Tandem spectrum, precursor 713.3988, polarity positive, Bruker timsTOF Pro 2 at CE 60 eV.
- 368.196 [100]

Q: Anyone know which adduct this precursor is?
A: [2M+Na]+
Q: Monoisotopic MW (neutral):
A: 345.2052
Q: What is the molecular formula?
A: C19H27N3O3
